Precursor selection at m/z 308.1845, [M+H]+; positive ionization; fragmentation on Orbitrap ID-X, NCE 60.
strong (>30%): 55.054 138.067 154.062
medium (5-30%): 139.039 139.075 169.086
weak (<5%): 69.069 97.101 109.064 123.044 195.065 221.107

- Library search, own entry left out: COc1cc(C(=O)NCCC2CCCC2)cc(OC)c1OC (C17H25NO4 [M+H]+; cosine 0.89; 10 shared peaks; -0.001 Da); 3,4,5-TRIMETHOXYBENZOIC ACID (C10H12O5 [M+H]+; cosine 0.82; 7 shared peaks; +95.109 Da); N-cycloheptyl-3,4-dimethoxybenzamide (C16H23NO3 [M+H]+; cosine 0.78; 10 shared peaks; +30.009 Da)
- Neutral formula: C17H25NO4
- Structure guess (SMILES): COc1cc(C(=O)NC2CCC(C)CC2)cc(OC)c1OC
